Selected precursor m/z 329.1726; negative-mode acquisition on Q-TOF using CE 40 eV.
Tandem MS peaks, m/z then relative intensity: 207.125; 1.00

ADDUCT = [M-H]-
CANDIDATE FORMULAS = C16H22N6O2 (-1.7 ppm), C11H22F4N6O (+2.3 ppm), C15H26F4O3 (-5.8 ppm), C14H29F2O4P (+8.2 ppm); 36 CHNOPSFCl formulas within 10 ppm
FORMULA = C16H22N6O2
SMILES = Cc1ccn(CC(=O)N2CCC(c3cc(O)nc(N(C)C)n3)C2)n1
